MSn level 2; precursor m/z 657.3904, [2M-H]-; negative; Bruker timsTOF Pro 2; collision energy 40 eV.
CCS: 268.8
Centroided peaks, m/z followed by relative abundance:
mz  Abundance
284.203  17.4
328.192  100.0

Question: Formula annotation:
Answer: C20H27NO3
Question: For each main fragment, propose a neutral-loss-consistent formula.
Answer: 328.192 C20H26NO3-; 284.203 C19H26NO-
Question: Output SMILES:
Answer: C1C(C)CCCC1C(=O)N1CCC(c2ccccc2C(=O)O)CC1
